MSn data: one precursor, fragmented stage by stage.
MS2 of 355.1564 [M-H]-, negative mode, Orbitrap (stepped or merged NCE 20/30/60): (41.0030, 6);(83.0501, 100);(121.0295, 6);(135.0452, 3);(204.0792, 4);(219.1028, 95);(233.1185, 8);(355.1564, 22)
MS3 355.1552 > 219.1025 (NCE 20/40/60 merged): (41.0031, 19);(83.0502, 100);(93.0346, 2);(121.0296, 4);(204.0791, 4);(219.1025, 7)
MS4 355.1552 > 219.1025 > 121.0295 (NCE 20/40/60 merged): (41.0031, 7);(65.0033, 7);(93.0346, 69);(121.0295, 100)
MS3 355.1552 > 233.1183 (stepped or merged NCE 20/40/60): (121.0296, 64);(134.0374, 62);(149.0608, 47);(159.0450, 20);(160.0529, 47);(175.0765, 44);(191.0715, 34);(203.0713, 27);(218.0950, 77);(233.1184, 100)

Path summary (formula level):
C21H23O5- -(C8H8O2)-> C13H15O3- -(C6H10O)-> C7H5O2-
C21H23O5- -(C7H6O2)-> C14H17O3-
Q: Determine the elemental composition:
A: C21H24O5
Q: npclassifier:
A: Shikimates and Phenylpropanoids > Diarylheptanoids > Linear diarylheptanoids
Q: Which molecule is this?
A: Gingerenone A
Q: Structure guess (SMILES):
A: COc1cc(CCC=CC(=O)CCc2ccc(O)c(OC)c2)ccc1O
Q: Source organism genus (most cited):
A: Zingiber
